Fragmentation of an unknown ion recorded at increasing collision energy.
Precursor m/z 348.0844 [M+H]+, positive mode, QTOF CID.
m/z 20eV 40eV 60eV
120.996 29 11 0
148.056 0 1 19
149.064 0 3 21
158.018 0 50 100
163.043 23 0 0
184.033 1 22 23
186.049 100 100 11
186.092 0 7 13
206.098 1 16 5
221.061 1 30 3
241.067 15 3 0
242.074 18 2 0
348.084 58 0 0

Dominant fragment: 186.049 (C9H10ClFN+) at low energy, 158.018 (C7H6ClFN+) at high energy.
Formula: C15H19ClFNO3S. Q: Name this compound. 1-(6-chloro-8-fluoro-1,2,3,4-tetrahydroquinolin-1-yl)-2-(propane-2-sulfonyl)propan-1-one. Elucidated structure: CC(C)S(=O)(=O)C(C)C(=O)N1CCCc2cc(Cl)cc(F)c21.
